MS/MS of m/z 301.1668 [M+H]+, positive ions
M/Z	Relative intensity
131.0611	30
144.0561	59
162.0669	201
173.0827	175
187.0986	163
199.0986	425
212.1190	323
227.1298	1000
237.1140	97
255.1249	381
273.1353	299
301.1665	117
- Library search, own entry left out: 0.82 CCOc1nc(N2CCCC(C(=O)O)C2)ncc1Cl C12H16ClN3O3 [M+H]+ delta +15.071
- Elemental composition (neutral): C16H20N4O2
- Precursor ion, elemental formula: C16H21N4O2+
- Losses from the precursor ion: C2H4 (ethylene) to 273.1353; C2H6O (ethanol) to 255.1249
- Please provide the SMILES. CCOC(=O)C1CCCN(c2nc(N)c3ccccc3n2)C1
- Instrument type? Bruker timsTOF Pro 2
- Energy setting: 40 eV
- CCS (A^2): 169.0
